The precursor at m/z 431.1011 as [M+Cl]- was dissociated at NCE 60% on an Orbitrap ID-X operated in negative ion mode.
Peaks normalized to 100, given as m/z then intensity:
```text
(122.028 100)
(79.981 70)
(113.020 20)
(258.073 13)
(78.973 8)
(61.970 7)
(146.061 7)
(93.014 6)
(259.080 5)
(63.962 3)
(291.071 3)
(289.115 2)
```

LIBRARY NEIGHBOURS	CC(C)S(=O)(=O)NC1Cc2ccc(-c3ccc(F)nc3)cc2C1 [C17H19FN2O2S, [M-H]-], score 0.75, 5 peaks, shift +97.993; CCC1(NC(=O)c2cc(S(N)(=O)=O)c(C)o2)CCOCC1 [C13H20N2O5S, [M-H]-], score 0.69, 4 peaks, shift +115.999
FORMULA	C19H22F2N2O3S
FRAGMENTS	146.061 C9H8NO-; 122.028 C3H8NO2S-; 113.020 C6H3F2-; 93.014 C6H2F-; 79.981 H2NO2S-; 78.973 HNO2S-; 61.970 NOS-
CLASS	Benzenoids > Benzene and substituted derivatives > Anilides
SMILES	CC(CNS(=O)(=O)C(C)C)c1ccc(NC(=O)c2cc(F)cc(F)c2)cc1
